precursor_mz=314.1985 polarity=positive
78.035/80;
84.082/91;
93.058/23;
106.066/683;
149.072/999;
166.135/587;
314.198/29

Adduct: [M+H]+
Formula: C17H23N5O
Smiles: Cc1cnn(C2CCN(C(=O)NCCc3ccccn3)CC2)c1
Instrument: Bruker timsTOF Pro 2
Collision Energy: stepped 20/40/60 eV
Ccs: 179.1
